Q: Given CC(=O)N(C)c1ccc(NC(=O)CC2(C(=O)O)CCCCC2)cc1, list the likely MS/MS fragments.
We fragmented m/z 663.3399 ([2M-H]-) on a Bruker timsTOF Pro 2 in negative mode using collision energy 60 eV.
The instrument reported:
above 30% of base peak | 163.0876 [C9H11N2O-]	167.0713 [C9H11O3-]	331.1655 [C18H23N2O4-]
5-30% | 148.0649 [C8H8N2O-]	287.1761 [C17H23N2O2-]	313.1545 [C18H21N2O3-]
CCS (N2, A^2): 261.4
